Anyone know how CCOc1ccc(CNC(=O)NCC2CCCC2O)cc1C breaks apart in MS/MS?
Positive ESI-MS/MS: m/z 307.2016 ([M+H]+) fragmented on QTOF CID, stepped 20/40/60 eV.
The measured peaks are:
#peak_mz	rel. int.	annotation
77.039	96	C6H5+
79.054	34	C6H7+
81.070	101	C6H9+
91.054	68	C7H7+
98.097	144	C6H12N+
116.107	341	C6H14NO+
121.065	1000	C8H9O+
149.097	424	C10H13O+
153.103	27	C8H13N2O+
171.113	29	C8H15N2O2+
289.192	33	C17H25N2O2+
307.202	53	C17H27N2O3+
CCS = 176.9
